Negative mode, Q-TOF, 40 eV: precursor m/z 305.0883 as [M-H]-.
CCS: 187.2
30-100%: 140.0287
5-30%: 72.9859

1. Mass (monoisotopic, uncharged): 306.0951
2. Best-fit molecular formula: C14H15FN4OS
3. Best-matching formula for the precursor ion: C14H14FN4OS-
4. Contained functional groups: urea, benzene ring, aryl fluoride
5. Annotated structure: O=C(NCCc1cccc(F)c1)Nc1nnc(C2CC2)s1
